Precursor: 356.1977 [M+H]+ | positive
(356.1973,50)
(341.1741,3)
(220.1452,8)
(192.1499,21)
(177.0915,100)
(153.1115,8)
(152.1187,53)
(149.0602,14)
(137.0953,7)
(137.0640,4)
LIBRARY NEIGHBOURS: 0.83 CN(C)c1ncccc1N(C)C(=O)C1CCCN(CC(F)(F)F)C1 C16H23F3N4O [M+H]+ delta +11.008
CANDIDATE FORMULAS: C20H25N3O3 (+2.3 ppm), C10H26FN9O2S (-2.8 ppm), C14H26N7O2P (+5.2 ppm), C15H34ClN3S2 (+6.1 ppm), C17H27ClFN5 (-9.8 ppm); 43 CHNOPSFCl formulas within 10 ppm
FORMULA: C20H25N3O3
FRAGMENTS: 341.1741 C19H23N3O3+, 220.1452 C12H18N3O+, 192.1499 C11H18N3+, 177.0915 C11H13O2+, 152.1187 C8H14N3+, 149.0602 C9H9O2+, 137.0953 C9H13O+
RDBE: 10
GROUPS: amide, benzene ring, pyrimidine
SMILES: CC(C)(C)c1ncc(NC(=O)C(C)(C)c2ccc3c(c2)OCCO3)cn1
INSTRUMENT: Bruker timsTOF Pro 2
COLLISION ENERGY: 40 eV
CCS: 197.3
